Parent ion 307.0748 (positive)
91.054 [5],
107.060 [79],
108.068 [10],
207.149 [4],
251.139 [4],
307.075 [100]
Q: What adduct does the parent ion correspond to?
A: [M+H]+
Q: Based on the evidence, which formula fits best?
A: C14H14N2O4S
Q: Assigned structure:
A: Nc1ccc(NS(=O)(=O)c2ccc3c(c2)OCCO3)cc1
Q: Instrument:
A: Orbitrap ID-X
Q: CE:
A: NCE 20%
